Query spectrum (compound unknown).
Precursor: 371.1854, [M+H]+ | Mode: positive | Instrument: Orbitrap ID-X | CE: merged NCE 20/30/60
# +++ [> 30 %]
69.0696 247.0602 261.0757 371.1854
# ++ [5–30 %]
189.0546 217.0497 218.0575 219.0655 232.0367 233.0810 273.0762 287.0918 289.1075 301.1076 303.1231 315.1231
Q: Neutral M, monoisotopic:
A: 370.1780
Q: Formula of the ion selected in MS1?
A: C22H27O5+
Q: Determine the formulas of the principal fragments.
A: 315.1231 C18H19O5+; 261.0757 C14H13O5+; 247.0602 C13H11O5+; 218.0575 C12H10O4+; 69.0696 C5H9+
Q: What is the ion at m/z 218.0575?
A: C12H10O4+
Q: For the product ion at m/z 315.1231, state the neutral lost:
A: C4H8
Q: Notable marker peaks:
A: 69.0696 = prenyl cation
Q: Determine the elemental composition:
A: C22H26O5
Q: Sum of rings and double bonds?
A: 10
Q: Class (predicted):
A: Organoheterocyclic compounds > Naphthofurans
Q: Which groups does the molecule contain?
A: ketone, phenol, methoxy, benzene ring, prenyl
Q: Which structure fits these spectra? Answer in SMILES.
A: COC1=C(C)C(=O)c2c(cc(O)c3c2OC(C)C3(C)CCC=C(C)C)C1=O
Q: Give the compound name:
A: Furaquinocin C
